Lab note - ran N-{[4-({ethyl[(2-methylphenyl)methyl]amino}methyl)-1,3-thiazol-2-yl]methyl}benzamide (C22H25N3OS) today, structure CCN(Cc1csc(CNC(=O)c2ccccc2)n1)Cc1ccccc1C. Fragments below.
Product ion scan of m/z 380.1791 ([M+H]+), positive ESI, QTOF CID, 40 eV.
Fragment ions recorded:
moz=77.039; h=61; ann=C6H5+ / moz=79.054; h=43; ann=C6H7+
moz=103.054; h=33; ann=C8H7+ / moz=105.034; h=377; ann=C7H5O+
moz=105.070; h=1000; ann=C8H9+ / moz=134.060; h=56; ann=C8H8NO+
moz=231.059; h=89; ann=C12H11N2OS+ / moz=274.102; h=25; ann=C14H16N3OS+
